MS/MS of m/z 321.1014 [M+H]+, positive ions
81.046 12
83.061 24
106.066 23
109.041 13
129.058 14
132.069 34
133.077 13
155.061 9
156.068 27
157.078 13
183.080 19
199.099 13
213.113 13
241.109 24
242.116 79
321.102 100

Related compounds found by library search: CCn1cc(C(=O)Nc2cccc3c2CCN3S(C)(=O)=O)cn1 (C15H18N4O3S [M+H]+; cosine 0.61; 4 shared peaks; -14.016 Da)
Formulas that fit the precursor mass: C14H16N4O3S (-0.6 ppm), C9H19F2N2O6P (-2.4 ppm), C14H14ClFN6 (-3.5 ppm); 73 CHNOPSFCl formulas within 10 ppm
Empirical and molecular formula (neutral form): C14H16N4O3S
Resolved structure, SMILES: C1CN(S(C)(=O)=O)c2cccc(NC(=O)c3ccnn3C)c21
MS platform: Bruker timsTOF Pro 2
CE: 20/40/60 eV combined
Collision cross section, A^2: 165.4
